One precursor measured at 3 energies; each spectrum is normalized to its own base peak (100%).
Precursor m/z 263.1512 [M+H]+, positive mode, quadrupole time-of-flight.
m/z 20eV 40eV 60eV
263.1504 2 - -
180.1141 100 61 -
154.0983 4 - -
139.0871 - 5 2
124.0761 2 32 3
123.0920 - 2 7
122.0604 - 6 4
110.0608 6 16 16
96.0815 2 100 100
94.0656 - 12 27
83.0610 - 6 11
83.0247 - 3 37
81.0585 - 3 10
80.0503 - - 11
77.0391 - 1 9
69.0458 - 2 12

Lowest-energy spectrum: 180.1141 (C9H14N3O+) on top. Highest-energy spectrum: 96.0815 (C6H10N+) on top.
Q: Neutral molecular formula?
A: C13H18N4O2
Q: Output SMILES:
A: Cc1noc(C2CCN(C(C)c3ncc(C)o3)C2)n1
Q: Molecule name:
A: 3-methyl-5-{1-[1-(5-methyl-1,3-oxazol-2-yl)ethyl]pyrrolidin-3-yl}-1,2,4-oxadiazole
